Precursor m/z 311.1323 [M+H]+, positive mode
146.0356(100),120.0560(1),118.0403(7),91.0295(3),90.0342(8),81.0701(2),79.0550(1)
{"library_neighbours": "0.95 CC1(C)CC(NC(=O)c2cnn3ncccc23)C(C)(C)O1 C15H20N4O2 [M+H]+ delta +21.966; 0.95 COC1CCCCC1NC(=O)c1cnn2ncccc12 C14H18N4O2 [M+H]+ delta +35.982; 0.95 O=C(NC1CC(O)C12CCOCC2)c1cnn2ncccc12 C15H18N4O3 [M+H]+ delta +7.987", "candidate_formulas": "C12H21F2N2O3P (-2.5 ppm), C14H16F2N4O2 (+2.9 ppm), C10H23N4O3PS (+7.0 ppm); 36 CHNOPSFCl formulas within 10 ppm", "formula": "C14H16F2N4O2", "fragments": "118.0403 C6H4N3+", "rdbe": "8", "smiles": "O=C(NC1CCCCC1OC(F)F)c1cnn2ncccc12", "instrument": "Bruker timsTOF Pro 2", "collision_energy": "60 eV", "ccs": "169.1"}
